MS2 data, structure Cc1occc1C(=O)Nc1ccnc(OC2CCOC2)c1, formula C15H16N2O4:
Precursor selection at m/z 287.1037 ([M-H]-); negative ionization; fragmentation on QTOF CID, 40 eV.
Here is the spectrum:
strong (>30%): 109.041 [C5H5N2O-]
medium (5-30%): 81.035 [C5H5O-] 108.045 [C6H6NO-] 135.020 [C6H3N2O2-] 149.072 [C8H9N2O-] 174.056 [C10H8NO2-] 179.082 [C9H11N2O2-] 189.066 [C10H9N2O2-] 217.062 [C11H9N2O3-]
weak (<5%): 68.013 106.065 [C7H8N-] 215.045 [C11H7N2O3-]
Ion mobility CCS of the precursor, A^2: 173.5
